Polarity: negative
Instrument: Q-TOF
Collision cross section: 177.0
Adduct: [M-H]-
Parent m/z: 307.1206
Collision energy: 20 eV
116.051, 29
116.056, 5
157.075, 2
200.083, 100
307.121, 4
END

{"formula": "C17H16N4O2", "precursor_ion": "C17H15N4O2-", "fragments": "200.083 C11H10N3O-", "smiles": "Cc1cc(C(=O)NCc2ccc(O)nc2)nn1-c1ccccc1"}
